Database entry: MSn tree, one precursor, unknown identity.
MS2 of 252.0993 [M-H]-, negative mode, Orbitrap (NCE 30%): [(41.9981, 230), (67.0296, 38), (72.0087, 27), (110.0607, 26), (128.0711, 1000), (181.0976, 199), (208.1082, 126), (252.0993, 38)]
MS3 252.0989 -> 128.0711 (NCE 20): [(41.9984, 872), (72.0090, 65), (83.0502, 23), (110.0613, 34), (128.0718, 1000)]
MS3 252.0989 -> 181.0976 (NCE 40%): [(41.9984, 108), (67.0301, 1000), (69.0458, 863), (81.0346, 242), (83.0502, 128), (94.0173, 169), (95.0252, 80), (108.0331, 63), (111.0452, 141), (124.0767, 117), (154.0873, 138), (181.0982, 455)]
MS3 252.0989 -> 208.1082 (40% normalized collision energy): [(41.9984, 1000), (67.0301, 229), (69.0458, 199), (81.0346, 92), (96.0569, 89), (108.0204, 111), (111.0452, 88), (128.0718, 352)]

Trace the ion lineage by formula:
C11H14N3O4- -(C5H4N2O2)-> C6H10NO2-
C11H14N3O4- -(CO2)-> C10H14N3O2-
Write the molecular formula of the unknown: C11H15N3O4. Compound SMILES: O=C(O)Cn1cc(NC(=O)C2CCCCO2)cn1.
